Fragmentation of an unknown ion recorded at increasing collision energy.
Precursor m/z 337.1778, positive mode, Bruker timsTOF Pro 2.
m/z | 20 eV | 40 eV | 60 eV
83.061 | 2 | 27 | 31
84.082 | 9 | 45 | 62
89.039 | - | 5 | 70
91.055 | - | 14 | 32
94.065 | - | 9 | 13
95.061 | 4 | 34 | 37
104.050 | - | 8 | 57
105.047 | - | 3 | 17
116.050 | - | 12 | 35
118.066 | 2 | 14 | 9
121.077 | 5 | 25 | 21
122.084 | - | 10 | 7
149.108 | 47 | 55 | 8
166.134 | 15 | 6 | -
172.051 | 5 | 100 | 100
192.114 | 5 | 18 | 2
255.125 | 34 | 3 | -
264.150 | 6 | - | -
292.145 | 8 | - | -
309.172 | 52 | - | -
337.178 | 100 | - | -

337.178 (C18H21N6O+) dominates at low energy and 172.051 (C9H6N3O+) at high energy.
Q: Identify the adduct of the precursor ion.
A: [M+H]+
Q: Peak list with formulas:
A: 255.125 C14H15N4O+; 192.114 C10H14N3O+; 172.051 C9H6N3O+; 166.134 C9H16N3+; 149.108 C9H13N2+; 121.077 C7H9N2+; 118.066 C8H8N+; 116.050 C8H6N+
Q: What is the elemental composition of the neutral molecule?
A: C18H20N6O
Q: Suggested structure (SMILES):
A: Cn1nccc1C1CCCCN1C(=O)c1nn[nH]c1-c1ccccc1
Q: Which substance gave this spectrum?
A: 2-(1-methyl-1H-pyrazol-5-yl)-1-(5-phenyl-1H-1,2,3-triazole-4-carbonyl)piperidine
